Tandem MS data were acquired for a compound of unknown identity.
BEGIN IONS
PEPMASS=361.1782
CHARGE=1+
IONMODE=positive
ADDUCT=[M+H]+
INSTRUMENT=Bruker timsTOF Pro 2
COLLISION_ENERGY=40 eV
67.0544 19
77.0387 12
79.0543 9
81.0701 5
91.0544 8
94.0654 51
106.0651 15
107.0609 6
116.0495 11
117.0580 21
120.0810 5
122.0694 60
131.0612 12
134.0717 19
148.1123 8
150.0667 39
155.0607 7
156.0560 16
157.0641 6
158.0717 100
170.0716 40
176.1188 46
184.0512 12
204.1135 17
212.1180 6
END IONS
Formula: C20H20N6O
Smiles: c1cc(-c2noc(C3CCc4nnn(C5CCC5)c4C3)n2)c2cc[nH]c2c1
Name: 1-cyclobutyl-6-[3-(1H-indol-4-yl)-1,2,4-oxadiazol-5-yl]-4,5,6,7-tetrahydro-1H-1,2,3-benzotriazole
